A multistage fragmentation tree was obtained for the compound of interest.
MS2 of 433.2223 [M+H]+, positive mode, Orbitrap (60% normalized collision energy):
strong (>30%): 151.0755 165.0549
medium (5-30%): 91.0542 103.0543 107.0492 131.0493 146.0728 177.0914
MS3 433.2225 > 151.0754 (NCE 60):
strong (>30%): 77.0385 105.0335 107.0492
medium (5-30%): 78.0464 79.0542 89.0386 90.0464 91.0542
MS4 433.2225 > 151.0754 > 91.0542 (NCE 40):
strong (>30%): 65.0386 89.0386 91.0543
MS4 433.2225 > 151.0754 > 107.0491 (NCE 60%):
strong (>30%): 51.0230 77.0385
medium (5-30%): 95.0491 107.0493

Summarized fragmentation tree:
C24H33O7+ -(C15H22O5)-> C9H11O2+ -(C2H4O2)-> C7H7+
C24H33O7+ -(C15H22O5)-> C9H11O2+ -(C2H4O)-> C7H7O+
1. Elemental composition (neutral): C24H32O7
2. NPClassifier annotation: Shikimates and Phenylpropanoids / Lignans / Dibenzylbutane lignans
3. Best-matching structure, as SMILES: COCC(Cc1ccc(OC)c(OC)c1)C(COC)Cc1cc(OC)c2c(c1)OCO2
4. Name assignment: Niranthin
5. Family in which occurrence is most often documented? Phyllanthaceae
